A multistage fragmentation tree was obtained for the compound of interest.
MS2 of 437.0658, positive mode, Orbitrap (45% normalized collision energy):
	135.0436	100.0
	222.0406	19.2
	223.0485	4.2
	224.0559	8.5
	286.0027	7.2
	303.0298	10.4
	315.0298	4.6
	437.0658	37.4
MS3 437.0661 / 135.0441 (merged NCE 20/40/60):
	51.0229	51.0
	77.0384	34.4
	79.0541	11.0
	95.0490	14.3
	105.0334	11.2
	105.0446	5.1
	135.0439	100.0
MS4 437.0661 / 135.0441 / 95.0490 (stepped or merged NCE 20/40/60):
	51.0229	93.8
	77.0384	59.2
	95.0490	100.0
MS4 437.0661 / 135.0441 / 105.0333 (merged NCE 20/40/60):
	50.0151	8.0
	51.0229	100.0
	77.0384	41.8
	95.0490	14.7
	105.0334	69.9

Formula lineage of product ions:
C19H21N2O4S3+, minus C11H14N2O2S3 gives C8H7O2+, minus C2O gives C6H7O+
C19H21N2O4S3+, minus C11H14N2O2S3 gives C8H7O2+, minus CH2O gives C7H5O+
Adduct	[M+H]+
Formula	C19H20N2O4S3
Smiles	CC(C)(C)c1csc(-c2csc(S(=O)(=O)NCc3ccc4c(c3)OCO4)c2)n1
Name	N-[(2H-1,3-BENZODIOXOL-5-YL)METHYL]-4-(4-TERT-BUTYL-1,3-THIAZOL-2-YL)THIOPHENE-2-SULFONAMIDE
